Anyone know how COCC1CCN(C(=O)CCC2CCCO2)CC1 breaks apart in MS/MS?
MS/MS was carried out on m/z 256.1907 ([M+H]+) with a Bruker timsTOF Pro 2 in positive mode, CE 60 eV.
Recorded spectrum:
tall (>30%): m/z 79.055 / 98.097
medium (5-30%): m/z 77.039 / 81.070 / 85.029 / 96.081
short (<5%): m/z 68.050 / 70.066 / 80.049 / 82.029 / 82.065 / 114.091 / 130.123
CCS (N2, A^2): 160.4
